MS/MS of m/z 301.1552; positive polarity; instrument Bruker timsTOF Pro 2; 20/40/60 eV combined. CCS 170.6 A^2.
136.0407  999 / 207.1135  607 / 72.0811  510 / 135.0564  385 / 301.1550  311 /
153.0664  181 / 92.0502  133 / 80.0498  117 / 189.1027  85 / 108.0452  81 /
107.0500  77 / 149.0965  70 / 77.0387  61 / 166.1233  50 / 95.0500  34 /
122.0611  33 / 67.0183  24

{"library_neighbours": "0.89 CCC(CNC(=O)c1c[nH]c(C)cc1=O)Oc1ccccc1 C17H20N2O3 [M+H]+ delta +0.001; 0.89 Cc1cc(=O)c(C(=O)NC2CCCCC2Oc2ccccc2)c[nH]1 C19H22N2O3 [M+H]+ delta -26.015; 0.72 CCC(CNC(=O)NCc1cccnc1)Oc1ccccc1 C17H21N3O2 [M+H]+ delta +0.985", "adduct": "[M+H]+", "formula": "C17H20N2O3", "fragments": "207.1135 C11H15N2O2+; 189.1027 C11H13N2O+; 153.0664 C7H9N2O2+; 136.0407 C7H6NO2+; 135.0564 C7H7N2O+; 92.0502 C6H6N+; 80.0498 C5H6N+; 72.0811 C4H10N+", "diagnostic_ions": "77.0387 = phenyl", "name": "6-methyl-4-oxo-N-(3-phenoxybutan-2-yl)-1,4-dihydropyridine-3-carboxamide", "smiles": "Cc1cc(=O)c(C(=O)NC(C)C(C)Oc2ccccc2)c[nH]1"}
